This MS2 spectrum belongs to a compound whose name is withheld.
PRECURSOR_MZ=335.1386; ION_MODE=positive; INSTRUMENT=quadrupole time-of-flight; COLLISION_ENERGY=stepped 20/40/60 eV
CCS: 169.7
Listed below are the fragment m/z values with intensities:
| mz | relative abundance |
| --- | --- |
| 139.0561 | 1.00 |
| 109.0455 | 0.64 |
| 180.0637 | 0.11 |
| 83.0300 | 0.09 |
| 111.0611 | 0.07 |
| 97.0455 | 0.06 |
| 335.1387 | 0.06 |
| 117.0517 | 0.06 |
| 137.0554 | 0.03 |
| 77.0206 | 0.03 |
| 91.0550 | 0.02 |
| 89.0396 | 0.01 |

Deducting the [M+H]+ adduct from the precursor gives 335.1386 - 1.0073 = 334.1313 Da.
Formula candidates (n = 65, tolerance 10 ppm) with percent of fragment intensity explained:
C10H16F2N8O3 -0.1 ppm, 100%
C18H20F2N2S -0.6 ppm, 100%
C11H20FN6O3P -1.6 ppm, 100%
C15H18F4N2O2 +2.6 ppm, 98%
The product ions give C15H18F4N2O2 and C10H16F2N8O3 the same support; formula: C15H18F4N2O2 (+2.6 ppm, RDBE 6).
Breaking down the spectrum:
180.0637 C7H9F3NO+, loss of C8H10FNO
117.0517 C6H7F2+, loss of C9H12F2N2O2
77.0206 C3H3F2+, loss of C12H16F2N2O2
Cleaved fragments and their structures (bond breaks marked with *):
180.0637 *C(=O)N1CCCC(C(F)(F)F)C1
Assigned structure COc1ccc(F)cc1CNC(=O)N1CCCC(C(F)(F)F)C1; molecular formula C15H18F4N2O2.
